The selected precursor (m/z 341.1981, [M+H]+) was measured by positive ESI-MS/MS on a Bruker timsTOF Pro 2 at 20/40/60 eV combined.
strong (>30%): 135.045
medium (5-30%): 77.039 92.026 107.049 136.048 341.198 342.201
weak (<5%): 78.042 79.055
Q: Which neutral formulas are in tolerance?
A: C12H24N10S (+0.6 ppm), C19H24N4O2 (+2.6 ppm), C18H29ClN2O2 (-2.7 ppm), C9H22F2N10O2 (+3.8 ppm), C14H30FN2O4P (-5.6 ppm); 37 CHNOPSFCl formulas within 10 ppm
Q: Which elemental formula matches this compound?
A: C19H24N4O2
Q: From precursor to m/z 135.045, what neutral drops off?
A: C11H18N4
Q: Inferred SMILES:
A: c1nc(C)c(N2CCCN(C(=O)c3ccc(OC)cc3)CC2)nc1C
